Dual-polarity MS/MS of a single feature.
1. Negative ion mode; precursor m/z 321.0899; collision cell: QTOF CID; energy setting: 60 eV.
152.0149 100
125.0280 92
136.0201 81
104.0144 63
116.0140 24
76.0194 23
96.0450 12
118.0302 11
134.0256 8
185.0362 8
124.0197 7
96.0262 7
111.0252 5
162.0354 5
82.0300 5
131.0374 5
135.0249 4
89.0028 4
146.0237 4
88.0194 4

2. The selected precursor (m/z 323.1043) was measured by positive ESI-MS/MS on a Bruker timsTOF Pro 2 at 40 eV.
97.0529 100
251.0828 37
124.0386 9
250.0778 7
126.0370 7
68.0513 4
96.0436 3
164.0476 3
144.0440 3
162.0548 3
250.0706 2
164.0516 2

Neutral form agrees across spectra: 322.0972 from 321.0899 as [M-H]-, 322.0970 from 323.1043 as [M+H]+.
formula	C15H15FN2O5
fragments	from the [M+H]+ precursor, 251.0828 C12H12FN2O3+, 124.0386 C6H6NO2+, 97.0529 C5H7NO+, 68.0513 C4H6N+
name	2-[4-(2,4-dimethyl-1,3-oxazole-5-amido)-2-fluorophenoxy]propanoic acid
smiles	Cc1nc(C)c(C(=O)Nc2ccc(OC(C)C(=O)O)c(F)c2)o1
